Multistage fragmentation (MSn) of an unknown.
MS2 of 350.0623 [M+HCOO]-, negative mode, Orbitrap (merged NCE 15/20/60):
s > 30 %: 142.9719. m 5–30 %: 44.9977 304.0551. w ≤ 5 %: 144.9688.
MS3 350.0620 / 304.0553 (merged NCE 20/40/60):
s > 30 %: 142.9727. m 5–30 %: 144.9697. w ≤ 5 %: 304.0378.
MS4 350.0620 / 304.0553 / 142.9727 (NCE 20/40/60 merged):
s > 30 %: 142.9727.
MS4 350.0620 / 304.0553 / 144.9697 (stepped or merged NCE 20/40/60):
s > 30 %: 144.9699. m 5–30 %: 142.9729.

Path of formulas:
C17H17ClNO3S-, minus CH2O2 gives C16H15ClNOS-, minus C10H11NO gives C6H4ClS-
1. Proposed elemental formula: C16H16ClNOS
2. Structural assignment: Cc1ccc(NC(=O)CCSc2ccc(Cl)cc2)cc1
